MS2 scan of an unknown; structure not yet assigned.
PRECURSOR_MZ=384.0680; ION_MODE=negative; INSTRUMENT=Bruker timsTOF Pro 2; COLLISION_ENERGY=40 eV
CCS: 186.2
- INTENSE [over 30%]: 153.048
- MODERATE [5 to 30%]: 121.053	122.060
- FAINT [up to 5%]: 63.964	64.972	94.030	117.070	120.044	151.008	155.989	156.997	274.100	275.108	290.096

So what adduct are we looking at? [M-H]-. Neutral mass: 385.0751. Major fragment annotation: 153.048 C9H10Cl-; 122.060 C7H8NO-; 63.964 O2S-. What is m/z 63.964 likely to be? O2S-. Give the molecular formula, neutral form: C17H20ClNO5S. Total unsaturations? 8. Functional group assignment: carboxylic acid, amide, benzene ring, aryl chloride. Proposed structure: CC(C)(C(=O)N1CC2(C1)C(C(=O)O)CCS2(=O)=O)c1cccc(Cl)c1.
